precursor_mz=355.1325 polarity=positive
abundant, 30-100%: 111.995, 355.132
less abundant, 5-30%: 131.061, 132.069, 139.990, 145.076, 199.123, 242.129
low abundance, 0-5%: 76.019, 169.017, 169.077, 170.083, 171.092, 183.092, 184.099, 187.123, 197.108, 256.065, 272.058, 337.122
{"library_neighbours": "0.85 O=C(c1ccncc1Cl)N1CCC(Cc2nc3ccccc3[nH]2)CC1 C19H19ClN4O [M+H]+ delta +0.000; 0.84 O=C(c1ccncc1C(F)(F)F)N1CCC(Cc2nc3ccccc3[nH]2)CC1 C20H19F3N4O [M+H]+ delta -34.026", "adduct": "[M+H]+", "formula": "C19H19ClN4O", "fragments": "199.123 C13H15N2+, 132.069 C8H8N2+, 111.995 C5H3ClN+", "rdbe": "12", "smiles": "O=C(c1ccc(Cl)cn1)N1CCC(Cc2nc3ccccc3[nH]2)CC1", "name": "2-{[1-(5-chloropyridine-2-carbonyl)piperidin-4-yl]methyl}-1H-1,3-benzodiazole", "instrument": "Bruker timsTOF Pro 2", "collision_energy": "20/40/60 eV combined", "ccs": "183.8"}
